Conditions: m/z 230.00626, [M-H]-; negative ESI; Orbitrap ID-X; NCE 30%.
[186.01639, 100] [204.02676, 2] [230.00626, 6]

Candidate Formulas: C7H9N3O2S2 (-0.4 ppm), C5H3F2N7S (-1.4 ppm), C7H6F5NS (-2.5 ppm), C9H4F3NO3 (-3.4 ppm); 10 CHNOPSFCl formulas within 5 ppm
Formula: C9H4F3NO3
Fragments: 186.01639 C8H3F3NO-
Neutral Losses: CO2 (carbon dioxide) to 186.01639
Smiles: O=C(O)c1ccc2nc(C(F)(F)F)oc2c1
